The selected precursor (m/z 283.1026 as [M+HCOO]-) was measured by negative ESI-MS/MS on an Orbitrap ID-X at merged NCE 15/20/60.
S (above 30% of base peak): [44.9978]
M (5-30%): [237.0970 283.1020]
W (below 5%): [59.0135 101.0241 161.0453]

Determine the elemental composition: C9H18O7. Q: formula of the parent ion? C10H19O9-. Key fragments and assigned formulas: 237.0970 C9H17O7-; 161.0453 C6H9O5-; 44.9978 CHO2-. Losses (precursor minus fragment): CH2O2 (formic acid from the adduct) to 237.0970. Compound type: Organic oxygen compounds / Organooxygen compounds. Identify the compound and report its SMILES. CC(O)COC1OC(CO)C(O)C(O)C1O.
